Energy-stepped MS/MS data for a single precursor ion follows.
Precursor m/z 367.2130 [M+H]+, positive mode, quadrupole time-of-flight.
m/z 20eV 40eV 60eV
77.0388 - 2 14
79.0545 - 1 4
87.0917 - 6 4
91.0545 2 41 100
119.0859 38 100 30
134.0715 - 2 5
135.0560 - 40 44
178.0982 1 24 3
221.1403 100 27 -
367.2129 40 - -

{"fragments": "221.1403 C11H17N4O+, 178.0982 C9H12N3O+, 135.0560 C7H7N2O+, 119.0859 C9H11+, 77.0388 C6H5+", "formula": "C21H26N4O2", "name": "1-[4-(5-cyclopropyl-1H-pyrazole-3-carbonyl)piperazin-1-yl]-2-methyl-2-phenylpropan-1-one", "smiles": "CC(C)(C(=O)N1CCN(C(=O)c2cc(C3CC3)[nH]n2)CC1)c1ccccc1"}
